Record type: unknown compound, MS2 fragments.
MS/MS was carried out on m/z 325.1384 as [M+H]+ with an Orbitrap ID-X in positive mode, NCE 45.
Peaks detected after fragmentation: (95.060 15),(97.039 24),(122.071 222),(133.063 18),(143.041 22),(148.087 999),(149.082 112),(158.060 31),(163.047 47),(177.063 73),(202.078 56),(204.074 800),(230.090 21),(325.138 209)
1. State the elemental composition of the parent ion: C14H16F3N6+
2. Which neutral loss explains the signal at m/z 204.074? C6H7N3
3. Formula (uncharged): C14H15F3N6
4. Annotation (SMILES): Cc1nc(N2CCN(c3cnccn3)CC2)cc(C(F)(F)F)n1
